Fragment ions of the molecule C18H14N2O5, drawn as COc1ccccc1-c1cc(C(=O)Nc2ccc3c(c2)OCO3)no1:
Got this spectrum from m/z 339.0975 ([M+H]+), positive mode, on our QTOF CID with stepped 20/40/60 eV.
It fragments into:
77.0388 18.2, 116.0502 22.0, 135.0450 100.0,
136.0419 39.3, 137.0472 21.3, 164.0349 33.8,
173.0353 16.0, 201.0303 37.7, 202.0481 49.5,
309.0872 13.9, 321.0867 13.8, 339.0976 38.9
CCS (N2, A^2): 172.7
